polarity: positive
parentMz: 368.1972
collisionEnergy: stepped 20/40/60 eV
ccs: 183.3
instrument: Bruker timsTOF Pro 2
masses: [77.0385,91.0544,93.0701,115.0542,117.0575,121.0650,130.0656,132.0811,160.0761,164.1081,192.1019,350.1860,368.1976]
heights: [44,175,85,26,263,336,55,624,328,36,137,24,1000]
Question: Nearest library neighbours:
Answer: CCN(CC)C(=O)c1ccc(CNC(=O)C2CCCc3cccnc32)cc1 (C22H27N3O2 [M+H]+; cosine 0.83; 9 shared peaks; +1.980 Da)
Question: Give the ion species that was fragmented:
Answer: [M+H]+
Question: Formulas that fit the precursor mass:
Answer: C21H25N3O3 (+0.9 ppm), C14H30FN5OS2 (+6.4 ppm), C16H31FNO5P (-6.7 ppm), C9H22F5N9O (+8.6 ppm); 47 CHNOPSFCl formulas within 10 ppm
Question: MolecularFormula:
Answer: C21H25N3O3
Question: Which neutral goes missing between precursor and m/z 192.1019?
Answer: C10H12N2O
Question: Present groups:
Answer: amide; benzene ring; pyridine
Question: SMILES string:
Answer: CN(C)C(=O)COc1cccc(CNC(=O)C2CCCc3cccnc32)c1
